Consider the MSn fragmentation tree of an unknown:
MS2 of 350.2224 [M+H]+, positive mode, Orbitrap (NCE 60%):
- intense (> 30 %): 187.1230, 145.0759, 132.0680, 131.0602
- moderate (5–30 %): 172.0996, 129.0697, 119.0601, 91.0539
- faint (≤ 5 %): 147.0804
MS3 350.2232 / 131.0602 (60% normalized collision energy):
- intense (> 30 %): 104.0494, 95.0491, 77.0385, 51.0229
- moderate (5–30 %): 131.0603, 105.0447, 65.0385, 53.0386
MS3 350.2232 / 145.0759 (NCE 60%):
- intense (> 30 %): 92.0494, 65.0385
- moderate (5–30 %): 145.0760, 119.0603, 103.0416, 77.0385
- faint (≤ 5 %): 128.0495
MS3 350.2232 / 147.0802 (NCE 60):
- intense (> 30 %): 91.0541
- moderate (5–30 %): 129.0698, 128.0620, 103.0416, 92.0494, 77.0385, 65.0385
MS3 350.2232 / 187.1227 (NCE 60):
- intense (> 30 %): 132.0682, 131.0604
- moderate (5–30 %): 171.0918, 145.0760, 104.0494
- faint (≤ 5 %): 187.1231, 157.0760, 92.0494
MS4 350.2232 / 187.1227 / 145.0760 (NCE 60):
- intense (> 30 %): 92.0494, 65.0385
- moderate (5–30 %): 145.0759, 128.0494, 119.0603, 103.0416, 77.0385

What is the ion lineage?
C22H28N3O+, minus C14H21NO gives C8H7N2+
C22H28N3O+, minus C13H19NO gives C9H9N2+
C22H28N3O+, minus C12H17N3 gives C10H11O+
C22H28N3O+, minus C10H13NO gives C12H15N2+, minus C3H6 gives C9H9N2+
1. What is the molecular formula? C22H27N3O
2. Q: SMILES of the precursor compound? CC(C)CC(NC(=O)CCCc1ccccc1)c1nc2ccccc2[nH]1
